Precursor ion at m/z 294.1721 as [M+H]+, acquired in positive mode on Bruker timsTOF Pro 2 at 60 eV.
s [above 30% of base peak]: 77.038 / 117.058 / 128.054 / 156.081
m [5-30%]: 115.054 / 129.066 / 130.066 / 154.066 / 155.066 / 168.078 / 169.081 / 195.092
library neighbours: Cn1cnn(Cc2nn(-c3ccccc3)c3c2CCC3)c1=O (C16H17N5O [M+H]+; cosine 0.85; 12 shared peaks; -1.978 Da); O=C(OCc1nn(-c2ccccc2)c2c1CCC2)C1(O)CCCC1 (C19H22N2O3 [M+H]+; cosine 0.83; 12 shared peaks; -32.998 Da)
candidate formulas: C14H28FNS2 (+0.4 ppm), C17H19N5 (+2.7 ppm), C9H20F5N5 (+3.2 ppm), C11H21F2N5O2 (-5.1 ppm), C14H23N5S (-8.8 ppm); 15 CHNOPSFCl formulas within 10 ppm
formula: C17H19N5
diagnostic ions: 77.038 = phenyl
name: 3,5-dimethyl-1-({1-phenyl-1H,4H,5H,6H-cyclopenta[c]pyrazol-3-yl}methyl)-1H-1,2,4-triazole
smiles: Cc1nc(C)n(Cc2nn(-c3ccccc3)c3c2CCC3)n1
